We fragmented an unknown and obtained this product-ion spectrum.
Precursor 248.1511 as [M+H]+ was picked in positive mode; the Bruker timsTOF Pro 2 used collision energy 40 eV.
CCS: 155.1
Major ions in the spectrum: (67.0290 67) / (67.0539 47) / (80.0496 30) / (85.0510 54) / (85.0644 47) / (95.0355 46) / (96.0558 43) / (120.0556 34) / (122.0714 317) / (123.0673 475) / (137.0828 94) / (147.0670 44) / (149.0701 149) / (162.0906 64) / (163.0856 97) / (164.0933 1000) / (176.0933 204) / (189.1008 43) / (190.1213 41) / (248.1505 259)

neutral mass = 247.1433
precursor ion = C12H18N5O+
fragments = 176.0933 C8H10N5+; 164.0933 C7H10N5+; 147.0670 C7H7N4+; 85.0644 C5H9O+; 67.0539 C5H7+
formula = C12H17N5O
rdbe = 7
groups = alcohol; aniline nitrogen; pyrrolidine; pyrimidine
smiles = C(O)C1CCCN1c1cc(CC)nc2ncnn12
name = (1-{5-ethyl-[1,2,4]triazolo[1,5-a]pyrimidin-7-yl}pyrrolidin-2-yl)methanol
